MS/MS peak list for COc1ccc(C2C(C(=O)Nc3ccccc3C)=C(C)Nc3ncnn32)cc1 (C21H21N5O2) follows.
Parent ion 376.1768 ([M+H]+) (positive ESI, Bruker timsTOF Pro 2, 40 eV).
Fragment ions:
**high (30-100%)** 269.1040	185.0605	111.0305	109.0512
**mid (5-30%)** 254.0794	241.1083	227.0913	226.1239	226.0848	161.0606	159.0809	157.0651	132.0814
**low (0-5%)** 251.0940	237.0775	203.0940	198.0897	184.0764	170.0360	85.0511
